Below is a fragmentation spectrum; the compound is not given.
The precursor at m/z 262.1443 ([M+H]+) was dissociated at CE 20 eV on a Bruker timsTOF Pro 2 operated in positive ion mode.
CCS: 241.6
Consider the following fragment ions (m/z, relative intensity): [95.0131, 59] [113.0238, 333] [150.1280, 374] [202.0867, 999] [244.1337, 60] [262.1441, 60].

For [M+H]+ the neutral molecule weighs 262.1443 - 1.0073 = 261.1370.
My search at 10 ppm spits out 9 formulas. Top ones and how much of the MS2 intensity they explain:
C15H19NO3 +2.0 ppm, 100%
C10H20ClN5O +5.3 ppm, 78%
C9H20N5O2P +6.0 ppm, 78%
The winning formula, C15H19NO3, shows a +2.0 ppm deviation and RDBE 7.
Explaining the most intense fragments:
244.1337 C15H18NO2+, loss of water (H2O)
202.0867 C12H12NO2+, loss of C3H8O
150.1280 C10H16N+, loss of C5H4O3
113.0238 C5H5O3+, loss of C10H15N
95.0131 C5H3O2+, loss of C10H17NO
Structural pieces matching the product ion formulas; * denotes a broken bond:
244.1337 *C(=O)C1(C(=O)N(C)c2ccc(C(C)C)cc2)CC1
202.0867 *C(=O)C1(C(=O)N(C)c2ccc(*)cc2)CC1
150.1280 *N(C)c1ccc(C(C)C)cc1
113.0238 *C(=O)C1(C(=O)O)CC1
Verdict: 1-{methyl[4-(propan-2-yl)phenyl]carbamoyl}cyclopropane-1-carboxylic acid, formula C15H19NO3, SMILES C1CC1(C(=O)O)C(=O)N(C)c1ccc(C(C)C)cc1.
